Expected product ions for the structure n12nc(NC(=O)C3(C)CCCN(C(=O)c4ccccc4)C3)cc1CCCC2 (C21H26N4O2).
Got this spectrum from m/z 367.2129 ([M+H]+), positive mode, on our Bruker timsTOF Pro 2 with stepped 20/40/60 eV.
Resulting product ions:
77.0395	20
105.0342	100
202.1235	31
230.1182	15
349.2030	4
367.2138	69
CCS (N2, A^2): 192.0
